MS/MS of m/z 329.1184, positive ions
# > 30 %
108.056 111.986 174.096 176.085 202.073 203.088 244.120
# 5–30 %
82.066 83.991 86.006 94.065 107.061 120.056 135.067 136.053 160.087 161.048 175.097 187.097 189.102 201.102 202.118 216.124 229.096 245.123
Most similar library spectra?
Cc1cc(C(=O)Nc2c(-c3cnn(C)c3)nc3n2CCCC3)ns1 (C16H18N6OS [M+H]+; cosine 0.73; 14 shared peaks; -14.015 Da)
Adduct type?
[M+H]+
What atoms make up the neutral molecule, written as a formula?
C15H16N6OS
Can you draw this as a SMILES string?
N(C(=O)c1cscn1)c1c(-c2cnn(C)c2)nc2n1CCCC2
Which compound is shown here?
N-[2-(1-methyl-1H-pyrazol-4-yl)-5H,6H,7H,8H-imidazo[1,2-a]pyridin-3-yl]-1,3-thiazole-4-carboxamide
Instrument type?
Bruker timsTOF Pro 2
Energy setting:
60 eV
CCS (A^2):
179.4
